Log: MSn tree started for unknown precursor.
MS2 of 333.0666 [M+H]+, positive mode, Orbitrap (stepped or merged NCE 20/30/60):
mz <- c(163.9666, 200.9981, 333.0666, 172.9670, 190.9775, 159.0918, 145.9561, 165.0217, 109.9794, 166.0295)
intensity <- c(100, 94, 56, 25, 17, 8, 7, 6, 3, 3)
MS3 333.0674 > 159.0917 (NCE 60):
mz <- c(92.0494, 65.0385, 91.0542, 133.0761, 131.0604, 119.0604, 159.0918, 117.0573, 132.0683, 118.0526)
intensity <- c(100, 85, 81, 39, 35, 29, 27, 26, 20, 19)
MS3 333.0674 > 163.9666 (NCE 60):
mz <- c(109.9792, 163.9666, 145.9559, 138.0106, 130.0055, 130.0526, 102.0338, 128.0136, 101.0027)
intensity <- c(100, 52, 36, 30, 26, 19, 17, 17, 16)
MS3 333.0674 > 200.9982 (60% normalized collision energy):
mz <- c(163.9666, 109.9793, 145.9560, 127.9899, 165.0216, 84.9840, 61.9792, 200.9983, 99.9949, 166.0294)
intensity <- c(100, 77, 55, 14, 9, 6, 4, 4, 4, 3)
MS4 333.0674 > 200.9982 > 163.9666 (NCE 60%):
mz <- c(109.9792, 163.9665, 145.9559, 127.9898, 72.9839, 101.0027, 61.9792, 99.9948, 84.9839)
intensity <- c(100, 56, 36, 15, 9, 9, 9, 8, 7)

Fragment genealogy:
C16H15Cl2N4+ -(C6H4Cl2N2)-> C10H11N2+
C16H15Cl2N4+ -(C8H8N2)-> C8H7Cl2N2+
- Formula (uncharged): C16H14Cl2N4
- Tentative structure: Cc1nc2ccccc2n1C1CN(c2ncc(Cl)cc2Cl)C1
